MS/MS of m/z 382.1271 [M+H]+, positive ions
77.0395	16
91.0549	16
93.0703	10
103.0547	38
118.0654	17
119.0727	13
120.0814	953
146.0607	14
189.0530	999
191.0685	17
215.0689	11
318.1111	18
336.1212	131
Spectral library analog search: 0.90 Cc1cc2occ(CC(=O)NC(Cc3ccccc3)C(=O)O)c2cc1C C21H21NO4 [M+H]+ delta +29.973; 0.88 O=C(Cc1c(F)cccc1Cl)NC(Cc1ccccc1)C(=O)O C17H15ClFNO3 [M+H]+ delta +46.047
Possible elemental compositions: C19H18F3NO4 (+2.7 ppm), C10H25Cl2N5O6 (+4.3 ppm), C11H22F3N3O6S (+4.4 ppm), C14H19ClF3N5O2 (+4.9 ppm), C16H19N3O8 (+6.8 ppm); 125 CHNOPSFCl formulas within 10 ppm
What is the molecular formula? C19H18F3NO4
Note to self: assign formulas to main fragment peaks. 336.1212 C18H17F3NO2+, 189.0530 C9H8F3O+, 103.0547 C8H7+
Please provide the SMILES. CC(C(=O)O)c1cccc(NC(=O)Cc2cccc(OCC(F)(F)F)c2)c1
Which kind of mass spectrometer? Bruker timsTOF Pro 2
Energy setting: 40 eV
CCS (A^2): 187.9
